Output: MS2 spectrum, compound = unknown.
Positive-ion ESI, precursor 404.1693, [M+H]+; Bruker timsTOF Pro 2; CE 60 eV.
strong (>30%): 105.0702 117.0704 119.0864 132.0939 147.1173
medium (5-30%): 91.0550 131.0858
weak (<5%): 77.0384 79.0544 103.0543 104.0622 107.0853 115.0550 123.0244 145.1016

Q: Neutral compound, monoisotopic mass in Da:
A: 403.1617
Q: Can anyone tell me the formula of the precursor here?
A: C22H27FNO3S+
Q: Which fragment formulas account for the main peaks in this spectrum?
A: 147.1173 C11H15+; 132.0939 C10H12+; 131.0858 C10H11+; 117.0704 C9H9+
Q: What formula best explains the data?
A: C22H26FNO3S
Q: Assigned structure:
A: CC(C)(C)c1ccc(CN(C(=O)c2ccccc2F)C2CCS(=O)(=O)C2)cc1
